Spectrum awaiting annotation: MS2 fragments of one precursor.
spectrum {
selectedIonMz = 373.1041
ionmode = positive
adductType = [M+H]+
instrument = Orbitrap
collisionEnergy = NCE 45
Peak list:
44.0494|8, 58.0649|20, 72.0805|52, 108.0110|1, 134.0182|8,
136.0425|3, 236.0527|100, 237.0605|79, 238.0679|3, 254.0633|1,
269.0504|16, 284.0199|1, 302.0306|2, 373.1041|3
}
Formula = C19H20N2O2S2
Smiles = CCN(CC)S(=O)(=O)c1cccc(-c2csc(-c3ccccc3)n2)c1
Name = N,N-diethyl-3-(2-phenyl-1,3-thiazol-4-yl)benzenesulfonamide
